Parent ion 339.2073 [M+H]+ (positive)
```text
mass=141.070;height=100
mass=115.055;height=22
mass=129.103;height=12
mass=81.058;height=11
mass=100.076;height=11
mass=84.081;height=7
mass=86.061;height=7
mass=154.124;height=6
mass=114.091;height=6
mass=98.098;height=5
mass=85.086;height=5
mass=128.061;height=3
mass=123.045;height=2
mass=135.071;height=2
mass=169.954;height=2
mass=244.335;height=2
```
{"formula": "C21H26N2O2", "smiles": "CC1CN(C(=O)Cc2cccc3ccccc23)CC1N1CCOCC1", "name": "1-[3-methyl-4-(morpholin-4-yl)pyrrolidin-1-yl]-2-(naphthalen-1-yl)ethan-1-one", "instrument": "Bruker timsTOF Pro 2", "collision_energy": "60 eV", "ccs": "256.9"}
